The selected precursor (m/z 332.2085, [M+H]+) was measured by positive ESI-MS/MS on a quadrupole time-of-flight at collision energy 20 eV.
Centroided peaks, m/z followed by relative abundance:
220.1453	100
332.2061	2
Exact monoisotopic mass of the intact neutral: 331.2008. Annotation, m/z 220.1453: C12H18N3O+. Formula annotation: C17H25N5O2. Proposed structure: CC(C)c1noc(CN2CCN(C(=O)C3(C#N)CCCC3)CC2)n1. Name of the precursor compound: 1-(4-{[3-(propan-2-yl)-1,2,4-oxadiazol-5-yl]methyl}piperazine-1-carbonyl)cyclopentane-1-carbonitrile.
